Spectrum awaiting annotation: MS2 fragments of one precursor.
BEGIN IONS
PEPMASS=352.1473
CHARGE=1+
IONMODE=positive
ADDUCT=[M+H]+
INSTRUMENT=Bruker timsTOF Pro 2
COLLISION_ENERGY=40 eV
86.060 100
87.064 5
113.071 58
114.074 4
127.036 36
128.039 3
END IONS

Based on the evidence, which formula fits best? C17H19F2N3O3. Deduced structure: CC(C)c1nnc(C2COCCN2C(=O)Cc2cc(F)ccc2F)o1.
